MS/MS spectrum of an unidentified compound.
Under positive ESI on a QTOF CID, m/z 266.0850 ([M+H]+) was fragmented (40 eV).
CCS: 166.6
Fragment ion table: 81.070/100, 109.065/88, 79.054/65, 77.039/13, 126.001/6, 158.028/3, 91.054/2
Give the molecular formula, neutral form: C13H15NO3S. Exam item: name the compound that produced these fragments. methyl 5-{bicyclo[3.1.0]hexane-6-amido}thiophene-3-carboxylate. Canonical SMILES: COC(=O)c1csc(NC(=O)C2C3CCCC32)c1.
